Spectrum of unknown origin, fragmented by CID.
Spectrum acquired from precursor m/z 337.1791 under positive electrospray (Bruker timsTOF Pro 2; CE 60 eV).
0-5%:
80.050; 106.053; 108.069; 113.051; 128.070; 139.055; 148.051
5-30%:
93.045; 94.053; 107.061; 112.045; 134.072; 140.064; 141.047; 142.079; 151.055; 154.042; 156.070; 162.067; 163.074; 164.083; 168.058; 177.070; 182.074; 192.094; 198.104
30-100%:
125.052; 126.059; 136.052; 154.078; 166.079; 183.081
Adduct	[M+H]+
Formula	C15H21FN6O2
Smiles	CCc1ncnc(N2CC(OC)CC2c2n[nH]c(=O)n2CC)c1F
